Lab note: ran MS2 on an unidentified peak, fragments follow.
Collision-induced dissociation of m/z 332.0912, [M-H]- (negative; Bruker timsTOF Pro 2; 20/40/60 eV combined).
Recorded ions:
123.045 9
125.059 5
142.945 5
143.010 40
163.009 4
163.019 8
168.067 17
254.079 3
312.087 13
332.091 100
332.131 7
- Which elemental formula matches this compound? C15H15F4NO3
- SMILES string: O=C(NC1CCC(C(=O)O)CC1)c1cc(C(F)(F)F)ccc1F
- Compound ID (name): 4-[2-fluoro-5-(trifluoromethyl)benzamido]cyclohexane-1-carboxylic acid
